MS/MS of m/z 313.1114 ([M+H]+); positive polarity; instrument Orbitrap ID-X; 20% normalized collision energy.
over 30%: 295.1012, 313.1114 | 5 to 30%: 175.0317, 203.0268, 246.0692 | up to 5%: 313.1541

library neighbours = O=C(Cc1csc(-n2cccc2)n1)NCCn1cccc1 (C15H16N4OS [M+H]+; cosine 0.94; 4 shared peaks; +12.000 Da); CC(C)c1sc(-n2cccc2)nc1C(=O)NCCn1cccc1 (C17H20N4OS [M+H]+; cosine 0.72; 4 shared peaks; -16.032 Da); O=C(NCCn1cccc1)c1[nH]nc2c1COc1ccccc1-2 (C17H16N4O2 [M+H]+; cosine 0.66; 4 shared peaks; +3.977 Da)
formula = C16H16N4OS
fragments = 295.1012 C16H15N4S+, 246.0692 C12H12N3OS+, 203.0268 C10H7N2OS+, 175.0317 C9H7N2S+
smiles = O=C(Cc1csc(-c2ccccn2)n1)NCCn1cccc1
